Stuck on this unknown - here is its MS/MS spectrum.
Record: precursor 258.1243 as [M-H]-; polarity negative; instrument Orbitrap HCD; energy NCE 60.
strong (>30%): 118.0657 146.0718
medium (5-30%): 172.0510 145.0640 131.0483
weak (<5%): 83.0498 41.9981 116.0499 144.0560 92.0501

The [M-H]- assignment implies a neutral mass of 258.1243 + 1.0073 = 259.1316 Da.
Entry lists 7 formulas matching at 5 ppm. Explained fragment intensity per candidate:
C9H18ClN7 +1.4 ppm, 48%
C14H17N3O2 -1.9 ppm, 100%
C6H19ClFN7O -3.0 ppm, 48%
C9H17F4N3O +3.1 ppm, 13%
C7H14FN9O +4.0 ppm, 100%
Tie-break: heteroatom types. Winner C14H17N3O2 (-1.9 ppm, RDBE 8); runner-up C7H14FN9O needs more element kinds.
Interpretation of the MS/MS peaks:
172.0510 C9H6N3O-, loss of C5H10O
146.0718 C8H8N3-, loss of C6H8O2
145.0640 C8H7N3-, loss of C6H9O2
131.0483 C7H5N3-, loss of C7H11O2
Here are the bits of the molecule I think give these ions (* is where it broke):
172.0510 *C(=O)Nc1ccc2c(C)[nH]nc2c1
146.0718 *Nc1ccc2c(C)[nH]nc2c1
145.0640 *Nc1ccc2c(C)[nH]nc2c1
131.0483 *Nc1ccc2c(*)[nH]nc2c1
Structure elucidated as Cc1[nH]nc2cc(NC(=O)C3CCOCC3)ccc12; its formula is C14H17N3O2.
